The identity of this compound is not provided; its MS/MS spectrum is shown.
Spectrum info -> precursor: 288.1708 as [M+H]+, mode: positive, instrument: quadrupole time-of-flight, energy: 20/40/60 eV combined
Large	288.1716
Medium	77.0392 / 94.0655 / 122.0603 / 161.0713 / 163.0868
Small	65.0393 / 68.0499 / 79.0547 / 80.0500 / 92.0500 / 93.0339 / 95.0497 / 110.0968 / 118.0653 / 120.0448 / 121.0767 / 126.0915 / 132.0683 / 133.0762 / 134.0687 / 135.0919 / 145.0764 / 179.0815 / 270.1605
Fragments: 163.0868 C9H11N2O+; 161.0713 C9H9N2O+; 122.0603 C7H8NO+
Formula: C16H21N3O2
Rdbe: 8
Smiles: C1CC1C1(O)CCN(C(=O)c2cnc(C)nc2C2CC2)C1
